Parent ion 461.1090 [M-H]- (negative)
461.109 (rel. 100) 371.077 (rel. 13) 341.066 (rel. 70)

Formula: C22H22O11
Fragments: 371.077 C19H15O8-, 341.066 C18H13O7-
Np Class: Shikimates and Phenylpropanoids; Flavonoids; Flavones
Smiles: c1(OC)cc(-c2cc(=O)c3c(O)c(C4OC(CO)C(O)C(O)C4O)c(O)cc3o2)ccc1O
Name: Isoscoparin
Reported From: Isatis tinctoria, Gentiana sino-ornata and 5 more
Instrument: Orbitrap ID-X
Collision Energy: NCE 20
